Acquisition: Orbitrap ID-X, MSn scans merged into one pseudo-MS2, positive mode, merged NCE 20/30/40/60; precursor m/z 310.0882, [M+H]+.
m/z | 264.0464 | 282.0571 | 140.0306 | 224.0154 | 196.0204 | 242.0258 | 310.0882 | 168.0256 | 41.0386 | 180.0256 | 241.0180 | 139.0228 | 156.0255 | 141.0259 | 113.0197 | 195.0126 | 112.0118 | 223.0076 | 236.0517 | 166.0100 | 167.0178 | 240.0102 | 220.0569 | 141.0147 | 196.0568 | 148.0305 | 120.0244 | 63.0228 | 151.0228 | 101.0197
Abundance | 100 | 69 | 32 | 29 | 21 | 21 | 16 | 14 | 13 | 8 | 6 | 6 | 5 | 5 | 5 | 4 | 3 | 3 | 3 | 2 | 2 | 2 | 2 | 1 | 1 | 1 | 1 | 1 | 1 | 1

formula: C15H13F2NO4
class: Quinolines and derivatives / Quinolones and derivatives
smiles: CCOC(=O)c1cn2c3c(c(F)c(F)cc3c1=O)OCC2C
